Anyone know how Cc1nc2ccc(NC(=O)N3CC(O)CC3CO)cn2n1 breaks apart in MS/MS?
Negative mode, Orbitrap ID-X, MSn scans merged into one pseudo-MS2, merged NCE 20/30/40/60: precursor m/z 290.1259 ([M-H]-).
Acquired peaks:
m/z	norm. int. (%)
41.998	4.2
57.034	3.3
58.030	2.8
68.050	8.4
77.014	9.4
78.022	42.4
79.030	18.2
80.050	3.0
86.025	4.5
98.061	3.9
114.056	8.0
116.072	31.7
132.044	4.6
147.067	100.0
173.047	12.4
290.125	49.0
